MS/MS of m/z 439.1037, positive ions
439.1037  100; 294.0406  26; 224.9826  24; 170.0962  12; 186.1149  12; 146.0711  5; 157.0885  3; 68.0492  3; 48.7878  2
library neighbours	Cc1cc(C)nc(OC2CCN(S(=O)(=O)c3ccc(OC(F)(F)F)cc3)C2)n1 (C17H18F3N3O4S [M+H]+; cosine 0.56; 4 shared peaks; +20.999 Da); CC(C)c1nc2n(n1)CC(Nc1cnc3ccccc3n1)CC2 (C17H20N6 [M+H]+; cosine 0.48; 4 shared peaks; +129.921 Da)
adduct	[M+H]+
neutral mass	438.0973
formula	C19H17F3N4O3S
fragments	294.0406 C11H11F3NO3S+; 224.9826 C7H4F3O3S+; 146.0711 C8H8N3+
groups	sulfonamide, benzene ring, pyrrolidine, trifluoromethyl
smiles	O=S(=O)(c1ccc(OC(F)(F)F)cc1)N1CCC(n2cc(-c3ccccc3)nn2)C1
instrument	Orbitrap ID-X
collision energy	NCE 20
